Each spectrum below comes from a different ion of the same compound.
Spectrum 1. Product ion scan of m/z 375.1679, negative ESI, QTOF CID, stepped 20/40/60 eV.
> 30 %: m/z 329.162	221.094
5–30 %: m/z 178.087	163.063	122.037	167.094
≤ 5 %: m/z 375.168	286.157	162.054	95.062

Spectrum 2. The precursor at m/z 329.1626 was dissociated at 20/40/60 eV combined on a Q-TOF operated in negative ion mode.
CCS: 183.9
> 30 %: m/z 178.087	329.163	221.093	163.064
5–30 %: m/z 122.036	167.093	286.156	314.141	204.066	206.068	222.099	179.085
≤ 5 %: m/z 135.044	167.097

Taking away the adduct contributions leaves 330.1697 from 375.1679 as [M+HCOO]-, 330.1699 from 329.1626 as [M-H]-.
Formula	C17H22N4O3
Fragments	from the [M+HCOO]- precursor, 329.162 C17H21N4O3-; 221.094 C11H13N2O3-; 178.087 C10H12NO2-; 167.094 C7H11N4O-; 163.063 C7H7N4O-
Smiles	COc1cccc2c1OCC(NC(=O)NCCc1ccnn1C)C2
Name	1-(8-methoxy-3,4-dihydro-2H-1-benzopyran-3-yl)-3-[2-(1-methyl-1H-pyrazol-5-yl)ethyl]urea
